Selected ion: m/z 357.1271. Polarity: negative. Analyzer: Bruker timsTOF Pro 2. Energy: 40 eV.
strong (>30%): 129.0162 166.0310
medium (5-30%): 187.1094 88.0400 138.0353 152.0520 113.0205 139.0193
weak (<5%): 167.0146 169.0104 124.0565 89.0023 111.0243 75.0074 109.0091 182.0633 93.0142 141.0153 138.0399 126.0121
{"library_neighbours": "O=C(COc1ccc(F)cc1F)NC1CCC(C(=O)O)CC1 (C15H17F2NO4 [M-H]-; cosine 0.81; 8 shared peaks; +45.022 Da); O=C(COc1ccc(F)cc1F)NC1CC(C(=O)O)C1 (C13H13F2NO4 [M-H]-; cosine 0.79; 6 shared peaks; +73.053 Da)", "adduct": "[M-H]-", "neutral_mass": "358.1340", "candidate_formulas": "C16H20F2N2O5 (+1.0 ppm), C10H22N4O10 (+2.2 ppm), C9H20F6N6S (-8.5 ppm); 94 CHNOPSFCl formulas within 10 ppm", "formula": "C16H20F2N2O5", "rdbe": "7", "smiles": "CN(CC(=O)O)CC1CN(C(=O)COc2ccc(F)cc2F)CCO1"}
